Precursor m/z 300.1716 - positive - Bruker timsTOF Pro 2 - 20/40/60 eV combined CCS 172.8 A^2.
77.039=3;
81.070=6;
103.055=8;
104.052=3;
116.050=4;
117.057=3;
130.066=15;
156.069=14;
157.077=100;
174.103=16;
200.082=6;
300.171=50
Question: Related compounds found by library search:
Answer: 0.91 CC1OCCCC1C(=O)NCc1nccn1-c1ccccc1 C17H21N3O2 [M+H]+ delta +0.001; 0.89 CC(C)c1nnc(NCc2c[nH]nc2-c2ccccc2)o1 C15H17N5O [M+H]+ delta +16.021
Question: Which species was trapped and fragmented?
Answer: [M+H]+
Question: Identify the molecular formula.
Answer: C17H21N3O2
Question: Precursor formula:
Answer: C17H22N3O2+
Question: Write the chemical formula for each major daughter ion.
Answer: 200.082 C11H10N3O+; 174.103 C10H12N3+; 157.077 C10H9N2+; 156.069 C10H8N2+; 104.052 C7H6N+; 81.070 C6H9+; 77.039 C6H5+
Question: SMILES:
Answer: CC(O)(C(=O)NCc1nccn1-c1ccccc1)C1CCC1
Question: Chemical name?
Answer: 2-cyclobutyl-2-hydroxy-N-[(1-phenyl-1H-imidazol-2-yl)methyl]propanamide
